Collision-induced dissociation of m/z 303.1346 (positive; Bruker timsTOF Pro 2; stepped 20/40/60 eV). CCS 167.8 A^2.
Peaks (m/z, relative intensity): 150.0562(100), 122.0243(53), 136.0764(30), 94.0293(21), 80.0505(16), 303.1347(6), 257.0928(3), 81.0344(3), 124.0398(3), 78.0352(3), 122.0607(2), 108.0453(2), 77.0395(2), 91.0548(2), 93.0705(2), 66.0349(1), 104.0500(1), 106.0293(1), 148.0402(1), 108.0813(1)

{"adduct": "[M+H]+", "formula": "C16H18N2O4", "smiles": "CCOc1cccc(COC(=O)c2cccnc2OCC)n1"}
